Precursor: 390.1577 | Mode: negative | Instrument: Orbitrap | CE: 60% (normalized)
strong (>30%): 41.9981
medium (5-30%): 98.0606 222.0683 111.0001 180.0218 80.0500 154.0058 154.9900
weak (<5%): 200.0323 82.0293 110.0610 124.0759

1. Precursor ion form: [M-H]-
2. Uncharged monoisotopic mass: 391.1663
3. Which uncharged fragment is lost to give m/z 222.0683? C8H12N2O2
4. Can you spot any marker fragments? 41.9981 = cyanate
5. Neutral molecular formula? C20H26ClN3O3
6. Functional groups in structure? amide, lactam, benzene ring, piperidine, aryl chloride
7. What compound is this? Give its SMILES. CC(C)N1CC(NC(=O)C2CCCN(C(=O)c3ccc(Cl)cc3)C2)CC1=O
